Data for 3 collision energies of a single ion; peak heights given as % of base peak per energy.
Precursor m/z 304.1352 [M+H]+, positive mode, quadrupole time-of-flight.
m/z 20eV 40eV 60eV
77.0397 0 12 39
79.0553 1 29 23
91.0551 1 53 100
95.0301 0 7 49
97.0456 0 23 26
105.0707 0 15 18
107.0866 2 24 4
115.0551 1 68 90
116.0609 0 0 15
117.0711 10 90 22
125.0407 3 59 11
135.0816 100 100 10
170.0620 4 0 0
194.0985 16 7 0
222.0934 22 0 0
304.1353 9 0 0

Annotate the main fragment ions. 222.0934 C12H13FNO2+; 194.0985 C11H13FNO+; 125.0407 C7H6FO+; 97.0456 C6H6F+; 95.0301 C6H4F+. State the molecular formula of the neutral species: C17H18FNO3. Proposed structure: C(Oc1ccccc1F)C(=O)N1CCCC1c1ccc(C)o1.
